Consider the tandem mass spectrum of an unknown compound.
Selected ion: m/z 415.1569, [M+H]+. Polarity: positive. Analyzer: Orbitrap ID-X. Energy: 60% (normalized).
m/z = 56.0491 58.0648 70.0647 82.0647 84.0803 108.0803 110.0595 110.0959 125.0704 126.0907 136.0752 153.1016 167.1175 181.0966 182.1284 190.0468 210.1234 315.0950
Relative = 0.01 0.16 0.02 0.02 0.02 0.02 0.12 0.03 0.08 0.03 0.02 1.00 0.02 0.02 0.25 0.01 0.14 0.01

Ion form [M+H]+; neutral M computed as 415.1569 - 1.0073 = 414.1496.
Of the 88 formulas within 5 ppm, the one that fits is C18H21F3N4O4 (-4.5 ppm, RDBE 9).
Top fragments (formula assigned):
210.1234 C10H16N3O2+, loss of C8H6F3NO2
182.1284 C9H16N3O+, loss of C9H6F3NO3
153.1016 C8H13N2O+, loss of C10H9F3N2O3
110.0595 C6H8NO+, loss of C12H14F3N3O3
58.0648 C3H8N+, loss of C15H14F3N3O4
Structure: CCN1CCC2(CC1)NC(=O)N(CC(=O)Nc1ccc(OC(F)(F)F)cc1)C2=O (C18H21F3N4O4).
